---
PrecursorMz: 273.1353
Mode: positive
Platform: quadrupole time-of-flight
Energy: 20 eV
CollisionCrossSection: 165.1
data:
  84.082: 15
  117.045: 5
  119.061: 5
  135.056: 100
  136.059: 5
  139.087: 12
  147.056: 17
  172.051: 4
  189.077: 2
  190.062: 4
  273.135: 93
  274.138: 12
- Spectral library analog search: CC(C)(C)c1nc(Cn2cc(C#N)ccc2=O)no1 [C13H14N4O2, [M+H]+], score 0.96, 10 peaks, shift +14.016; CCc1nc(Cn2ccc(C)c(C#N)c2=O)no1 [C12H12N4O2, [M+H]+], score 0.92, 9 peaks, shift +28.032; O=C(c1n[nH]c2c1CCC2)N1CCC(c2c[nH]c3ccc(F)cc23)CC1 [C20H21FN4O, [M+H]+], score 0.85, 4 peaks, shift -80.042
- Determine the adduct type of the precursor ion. [M+H]+
- From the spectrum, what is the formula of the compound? C14H16N4O2
- SMILES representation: Cc1ccn(Cc2noc(CC(C)C)n2)c(=O)c1C#N
